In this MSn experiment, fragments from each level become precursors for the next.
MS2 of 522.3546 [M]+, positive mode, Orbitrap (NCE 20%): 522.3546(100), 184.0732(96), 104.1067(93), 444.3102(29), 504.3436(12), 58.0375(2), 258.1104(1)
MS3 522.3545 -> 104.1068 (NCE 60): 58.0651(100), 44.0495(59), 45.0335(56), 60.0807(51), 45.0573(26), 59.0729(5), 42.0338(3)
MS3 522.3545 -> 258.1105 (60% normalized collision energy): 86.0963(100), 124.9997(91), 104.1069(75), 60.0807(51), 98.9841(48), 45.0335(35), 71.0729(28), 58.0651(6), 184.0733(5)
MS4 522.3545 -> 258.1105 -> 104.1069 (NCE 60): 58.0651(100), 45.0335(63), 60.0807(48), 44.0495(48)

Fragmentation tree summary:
C26H53NO7P+ -(C21H39O6P)-> C5H14NO+
C26H53NO7P+ -(C18H32O)-> C8H21NO6P+ -(C3H7O5P)-> C5H14NO+
1. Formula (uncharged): C26H53NO7P+
2. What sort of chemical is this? Glycerophospholipids
3. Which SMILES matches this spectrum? CCCCCCCCC=CCCCCCCCC(=O)OCC(O)COP(=O)(O)OCC[N+](C)(C)C
4. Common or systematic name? 1-Oleoylglycerophosphocholine
